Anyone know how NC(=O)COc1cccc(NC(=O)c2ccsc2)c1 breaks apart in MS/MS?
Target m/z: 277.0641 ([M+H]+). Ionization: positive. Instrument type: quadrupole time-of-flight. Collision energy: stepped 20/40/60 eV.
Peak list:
MINOR (up to 5%) | 136.0398 [C7H6NO2+] 222.0386 232.0435 [C12H10NO2S+]
INTERMEDIATE (5 to 30%) | 82.9954 [C4H3S+] 277.0646 [C13H13N2O3S+]
DOMINANT (over 30%) | 110.9903 [C5H3OS+] 220.0432 [C11H10NO2S+]
